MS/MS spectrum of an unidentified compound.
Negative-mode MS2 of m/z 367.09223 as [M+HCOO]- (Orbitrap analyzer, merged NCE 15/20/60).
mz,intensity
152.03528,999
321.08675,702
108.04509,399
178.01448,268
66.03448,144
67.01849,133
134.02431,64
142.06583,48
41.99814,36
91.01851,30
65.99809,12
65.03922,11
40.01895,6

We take [M+HCOO]-, so the intact neutral weighs 367.09223 - 44.9982 = 322.0940 Da.
36 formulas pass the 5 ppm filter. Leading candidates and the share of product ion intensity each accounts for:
C13H14F4N2O3 -0.1 ppm, 100%
C11H11FN8O3 +0.7 ppm, 100%
C12H15N6O3P -0.9 ppm, 100%
C18H14N2O4 -4.1 ppm, 100%
Equal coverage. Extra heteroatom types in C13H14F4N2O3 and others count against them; C18H14N2O4 stands (-4.1 ppm, RDBE 13).
Fragment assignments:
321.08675 C18H13N2O4-, loss of formic acid from the adduct (CH2O2)
178.01448 C8H4NO4-, loss of C11H11NO2
152.03528 C7H6NO3-, loss of C12H9NO3
142.06583 C10H8N-, loss of C9H7NO6
134.02431 C7H4NO2-, loss of C12H11NO4
108.04509 C6H6NO-, loss of C13H9NO5
91.01851 C6H3O-, loss of C13H12N2O5
41.99814 CNO-, loss of C18H15NO5; cyanate
Hit: FzM1.8, C18H14N2O4, O=C(Nc1cc(O)cc(C(=O)O)c1)Nc1ccc2ccccc2c1
